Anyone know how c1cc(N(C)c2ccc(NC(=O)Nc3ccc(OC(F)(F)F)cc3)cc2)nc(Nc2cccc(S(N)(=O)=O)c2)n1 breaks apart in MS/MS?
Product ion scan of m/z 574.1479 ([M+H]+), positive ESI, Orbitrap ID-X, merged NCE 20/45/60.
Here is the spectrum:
s [>30%] at m/z 170.0713 [C10H8N3+] 290.1405 316.1194 [C18H14N5O+] 397.1080 574.1478 [C25H23F3N7O4S+].
m [5-30%] at m/z 172.0870 [C10H10N3+] 183.0792 371.1286.
